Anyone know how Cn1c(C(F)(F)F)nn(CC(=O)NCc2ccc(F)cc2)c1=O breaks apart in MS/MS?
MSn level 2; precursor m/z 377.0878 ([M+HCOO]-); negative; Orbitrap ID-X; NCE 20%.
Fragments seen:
Major (>30%): [44.9979 179.0629 331.0836]
Moderate (5-30%): [206.0500 288.0775 309.0685]
Minor (<5%): [41.9983 97.0207 117.0270 180.0393 268.0710]
